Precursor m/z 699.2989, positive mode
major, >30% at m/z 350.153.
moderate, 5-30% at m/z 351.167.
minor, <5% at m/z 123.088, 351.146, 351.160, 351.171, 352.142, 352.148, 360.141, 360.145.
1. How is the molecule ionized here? [2M+H]+
2. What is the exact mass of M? 349.1460
3. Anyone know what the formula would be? C17H23N3O3S
4. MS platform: Bruker timsTOF Pro 2
5. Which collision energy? 20 eV
6. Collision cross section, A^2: 270.4
